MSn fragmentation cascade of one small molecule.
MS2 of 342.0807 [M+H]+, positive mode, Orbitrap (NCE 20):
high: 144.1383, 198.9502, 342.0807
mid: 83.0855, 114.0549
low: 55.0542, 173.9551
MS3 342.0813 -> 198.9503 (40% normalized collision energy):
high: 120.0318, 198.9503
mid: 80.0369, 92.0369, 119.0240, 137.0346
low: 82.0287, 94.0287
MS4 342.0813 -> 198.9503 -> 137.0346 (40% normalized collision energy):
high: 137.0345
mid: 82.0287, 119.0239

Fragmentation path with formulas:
C14H21BrN3O2+ -(C8H17NO)-> C6H4BrN2O+
Question: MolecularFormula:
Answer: C14H20BrN3O2
Question: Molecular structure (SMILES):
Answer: CC(C)CC1COCCN1C(=O)Nc1ccncc1Br
